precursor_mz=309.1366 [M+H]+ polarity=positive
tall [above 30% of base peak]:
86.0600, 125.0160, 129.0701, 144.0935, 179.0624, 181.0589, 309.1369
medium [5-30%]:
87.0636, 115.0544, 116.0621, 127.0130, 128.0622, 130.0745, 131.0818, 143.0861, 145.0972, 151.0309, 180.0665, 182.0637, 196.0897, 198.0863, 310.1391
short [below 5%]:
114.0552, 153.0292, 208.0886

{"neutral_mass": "308.1292", "formula": "C16H21ClN2O2", "fragments": "179.0624 C11H12Cl+; 151.0309 C9H8Cl+; 144.0935 C11H12+; 143.0861 C11H11+; 129.0701 C10H9+; 128.0622 C10H8+; 125.0160 C7H6Cl+; 86.0600 C4H8NO+", "diagnostic_ions": "125.0160 = chlorobenzyl", "smiles": "CC1CC1C(NC(=O)C1CNCCO1)c1ccc(Cl)cc1", "instrument": "Bruker timsTOF Pro 2", "collision_energy": "stepped 20/40/60 eV", "ccs": "172.1"}
